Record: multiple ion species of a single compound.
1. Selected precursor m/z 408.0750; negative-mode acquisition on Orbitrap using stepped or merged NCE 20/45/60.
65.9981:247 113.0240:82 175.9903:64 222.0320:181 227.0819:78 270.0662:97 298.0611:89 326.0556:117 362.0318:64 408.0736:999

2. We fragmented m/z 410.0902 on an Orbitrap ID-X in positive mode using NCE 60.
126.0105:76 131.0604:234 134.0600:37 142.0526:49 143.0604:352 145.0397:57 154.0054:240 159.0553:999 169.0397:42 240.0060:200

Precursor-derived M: 409.0823 from 408.0750 as [M-H]-, 409.0829 from 410.0902 as [M+H]+.
1. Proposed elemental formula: C21H16ClN3O4
2. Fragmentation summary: from the [M+H]+ precursor, 131.0604 C8H7N2+; 126.0105 C6H5ClN+
3. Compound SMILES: CCOC(=O)c1c(Nc2ccccc2Cl)oc(C=C2C=Nc3ncccc32)c1O
4. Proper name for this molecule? Cdc7-IN-1
